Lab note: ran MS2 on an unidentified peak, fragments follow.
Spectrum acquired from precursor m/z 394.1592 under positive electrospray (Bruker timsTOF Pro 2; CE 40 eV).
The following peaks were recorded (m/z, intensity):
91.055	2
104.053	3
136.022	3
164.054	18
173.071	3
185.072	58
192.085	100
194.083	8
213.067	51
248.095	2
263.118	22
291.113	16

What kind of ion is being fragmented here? [M+H]+. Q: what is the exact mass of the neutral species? 393.1511. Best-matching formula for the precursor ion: C22H24N3O2S+. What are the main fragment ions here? 291.113 C18H15N2O2+, 263.118 C17H15N2O+, 213.067 C12H9N2O2+, 192.085 C11H14NS+, 185.072 C11H9N2O+, 164.054 C9H10NS+, 104.053 C4H10NS+. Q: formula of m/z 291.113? C18H15N2O2+. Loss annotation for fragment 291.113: C4H9NS. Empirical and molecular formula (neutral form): C22H23N3O2S. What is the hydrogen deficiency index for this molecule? 13. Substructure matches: amide; tertiary amine; thioether; benzene ring. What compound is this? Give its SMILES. C1CN(C(C(=O)Nc2cc(-c3ncco3)ccc2C)c2ccccc2)CCS1.
